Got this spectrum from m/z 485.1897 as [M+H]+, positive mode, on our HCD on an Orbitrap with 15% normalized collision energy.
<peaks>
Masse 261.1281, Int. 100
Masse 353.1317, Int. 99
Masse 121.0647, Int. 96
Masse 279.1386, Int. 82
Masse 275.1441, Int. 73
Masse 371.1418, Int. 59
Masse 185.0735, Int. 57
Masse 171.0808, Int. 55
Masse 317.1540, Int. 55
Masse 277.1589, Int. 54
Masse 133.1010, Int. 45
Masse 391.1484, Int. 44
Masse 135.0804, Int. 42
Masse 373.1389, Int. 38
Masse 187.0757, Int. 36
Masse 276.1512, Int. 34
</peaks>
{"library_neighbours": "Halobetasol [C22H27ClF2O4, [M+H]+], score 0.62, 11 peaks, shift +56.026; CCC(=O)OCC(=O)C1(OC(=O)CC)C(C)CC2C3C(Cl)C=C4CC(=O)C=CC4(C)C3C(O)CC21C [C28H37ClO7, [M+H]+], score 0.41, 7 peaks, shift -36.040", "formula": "C25H31ClF2O5", "precursor_ion": "C25H32ClF2O5+", "class": "Steroids and steroid derivatives / Pregnane steroids", "smiles": "CCC(=O)OC1(C(=O)CCl)C(C)CC2C3CC(F)C4=CC(=O)C=CC4(C)C3(F)C(O)CC21C", "name": "Halobetasol propionate"}
